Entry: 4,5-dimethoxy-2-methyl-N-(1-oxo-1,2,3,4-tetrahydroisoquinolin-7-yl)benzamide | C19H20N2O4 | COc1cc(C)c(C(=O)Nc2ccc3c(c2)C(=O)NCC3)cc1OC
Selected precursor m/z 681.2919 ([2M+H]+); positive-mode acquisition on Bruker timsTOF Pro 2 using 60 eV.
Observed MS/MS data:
#1 146.0611: 2
#2 151.0763: 4
#3 153.0919: 10
#4 179.0712: 100
#5 189.0667: 44
#6 341.1507: 23
